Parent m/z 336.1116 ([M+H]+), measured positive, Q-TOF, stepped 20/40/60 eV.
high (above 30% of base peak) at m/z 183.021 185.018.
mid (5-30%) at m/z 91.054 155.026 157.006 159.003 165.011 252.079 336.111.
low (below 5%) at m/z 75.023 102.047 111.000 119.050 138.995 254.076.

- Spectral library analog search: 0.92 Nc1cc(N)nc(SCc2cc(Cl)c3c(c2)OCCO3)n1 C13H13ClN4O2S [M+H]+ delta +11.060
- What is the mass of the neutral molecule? 335.1037
- Which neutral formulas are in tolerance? C16H18ClN3O3 (+2.0 ppm), C9H20F3N5OS2 (-5.4 ppm), C11H24ClFNO5P (-6.4 ppm); 73 CHNOPSFCl formulas within 10 ppm
- Based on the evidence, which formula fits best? C16H18ClN3O3
- RDBE: 9
- Report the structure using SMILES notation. C(c1cc(Cl)c2c(c1)OCCO2)N1CCCC1c1noc(C)n1
